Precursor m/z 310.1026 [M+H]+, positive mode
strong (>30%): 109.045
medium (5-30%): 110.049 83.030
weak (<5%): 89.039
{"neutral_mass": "309.0947", "candidate_formulas": "C14H16FN3O2S (+1.9 ppm), C9H16F5N3OS (+6.1 ppm), C9H19N5O3S2 (+7.7 ppm); 47 CHNOPSFCl formulas within 10 ppm", "formula": "C14H16FN3O2S", "precursor_ion": "C14H17FN3O2S+", "diagnostic_ions": "109.045 = fluorobenzyl", "smiles": "c1cc(CSc2n[nH]c(=O)n2CC2CCCO2)ccc1F", "instrument": "Bruker timsTOF Pro 2", "collision_energy": "60 eV", "ccs": "163.8"}
